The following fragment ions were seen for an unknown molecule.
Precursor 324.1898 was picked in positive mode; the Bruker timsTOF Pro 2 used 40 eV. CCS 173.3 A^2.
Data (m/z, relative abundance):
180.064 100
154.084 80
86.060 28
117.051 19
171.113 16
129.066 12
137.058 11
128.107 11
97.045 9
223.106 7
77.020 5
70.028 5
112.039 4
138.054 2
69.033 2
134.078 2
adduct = [M+H]+
formula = C14H24F3N3O2
groups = amide, urea, piperidine, trifluoromethyl
smiles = CC(C)NC(=O)CC(C)NC(=O)N1CCCC(C(F)(F)F)C1
